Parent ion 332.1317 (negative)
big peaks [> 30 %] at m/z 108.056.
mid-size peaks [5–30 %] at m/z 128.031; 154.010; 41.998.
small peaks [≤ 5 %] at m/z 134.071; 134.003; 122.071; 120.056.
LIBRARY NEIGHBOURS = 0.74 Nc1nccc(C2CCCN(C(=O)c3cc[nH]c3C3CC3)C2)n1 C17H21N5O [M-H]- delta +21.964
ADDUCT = [M-H]-
CANDIDATE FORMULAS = C13H24ClN5OS (-0.1 ppm), C8H21F2N7O3S (-1.5 ppm), C16H17F2N5O (-3.4 ppm); 24 CHNOPSFCl formulas within 5 ppm
FORMULA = C16H17F2N5O
DIAGNOSTIC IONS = 41.998 = cyanate
SMILES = Cc1ccc(N2CCN(C(=O)Nc3cc(F)cc(F)c3)CC2)nn1
INSTRUMENT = Orbitrap ID-X
COLLISION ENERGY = NCE 60
